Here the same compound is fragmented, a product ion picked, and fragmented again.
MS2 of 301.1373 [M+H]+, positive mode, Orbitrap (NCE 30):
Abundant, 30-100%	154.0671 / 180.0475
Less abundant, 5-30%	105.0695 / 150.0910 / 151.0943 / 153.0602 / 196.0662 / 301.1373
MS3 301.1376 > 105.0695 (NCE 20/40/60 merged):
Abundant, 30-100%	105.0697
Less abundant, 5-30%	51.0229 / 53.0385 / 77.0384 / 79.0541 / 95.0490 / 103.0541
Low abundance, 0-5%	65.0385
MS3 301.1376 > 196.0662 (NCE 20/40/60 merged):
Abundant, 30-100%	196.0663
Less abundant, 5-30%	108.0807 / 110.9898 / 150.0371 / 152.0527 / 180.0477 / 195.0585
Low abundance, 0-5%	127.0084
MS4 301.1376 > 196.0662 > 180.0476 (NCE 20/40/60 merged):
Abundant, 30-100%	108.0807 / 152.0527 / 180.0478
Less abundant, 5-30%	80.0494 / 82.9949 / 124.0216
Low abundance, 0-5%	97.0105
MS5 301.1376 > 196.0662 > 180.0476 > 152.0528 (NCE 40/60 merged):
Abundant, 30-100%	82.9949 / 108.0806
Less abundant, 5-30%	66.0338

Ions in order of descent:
C17H21N2OS+ -(C9H12N2OS)-> C8H9+
C17H21N2OS+ -(C8H9)-> C9H12N2OS+ -(H2N)-> C9H10NOS+ -(CO)-> C8H10NS+
Formula	C17H20N2OS
Name	7-METHYL-N-[(4-METHYLPHENYL)METHYL]-4H,5H,6H,7H-THIENO[2,3-B]PYRIDINE-2-CARBOXAMIDE
Smiles	c1(CNC(=O)c2cc3c(s2)N(C)CCC3)ccc(C)cc1
